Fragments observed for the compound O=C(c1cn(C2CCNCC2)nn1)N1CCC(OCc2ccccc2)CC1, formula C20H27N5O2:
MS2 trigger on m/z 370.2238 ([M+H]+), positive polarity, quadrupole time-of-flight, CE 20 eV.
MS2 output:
82.066 12
84.082 63
91.055 15
151.087 18
153.103 7
190.124 5
192.139 57
241.135 3
259.144 7
262.166 15
287.152 90
370.225 100
Collision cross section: 193.4
